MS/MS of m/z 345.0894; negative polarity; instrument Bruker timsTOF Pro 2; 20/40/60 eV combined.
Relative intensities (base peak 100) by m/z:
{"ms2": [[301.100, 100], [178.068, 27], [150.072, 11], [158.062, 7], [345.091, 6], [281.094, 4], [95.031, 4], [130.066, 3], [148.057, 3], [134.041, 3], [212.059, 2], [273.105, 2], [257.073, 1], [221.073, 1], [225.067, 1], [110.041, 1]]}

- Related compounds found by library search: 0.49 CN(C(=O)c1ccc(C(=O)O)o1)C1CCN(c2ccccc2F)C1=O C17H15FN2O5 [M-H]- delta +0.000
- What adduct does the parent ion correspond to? [M-H]-
- Molecular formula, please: C17H15FN2O5
- Give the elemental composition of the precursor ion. C17H14FN2O5-
- Fragmentation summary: 301.100 C16H14FN2O3-, 178.068 C10H9FNO-, 150.072 C9H9FN-
- Please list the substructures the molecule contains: carboxylic acid, amide, lactam, benzene ring, furan, aryl fluoride
- SMILES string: O=C(O)c1ccc(CNC(=O)c2cc(N3CCCC3=O)ccc2F)o1
